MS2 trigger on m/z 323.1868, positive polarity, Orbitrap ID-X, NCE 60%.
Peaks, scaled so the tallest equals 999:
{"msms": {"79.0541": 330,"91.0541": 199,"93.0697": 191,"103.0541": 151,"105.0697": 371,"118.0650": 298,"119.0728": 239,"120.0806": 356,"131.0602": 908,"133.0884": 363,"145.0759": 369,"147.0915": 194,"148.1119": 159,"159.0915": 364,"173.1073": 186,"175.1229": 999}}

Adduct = [M+H]+
Formula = C19H22N4O
Smiles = CCN(CC)c1ccc(C=Nn2c(C)cc(C)c(C#N)c2=O)cc1
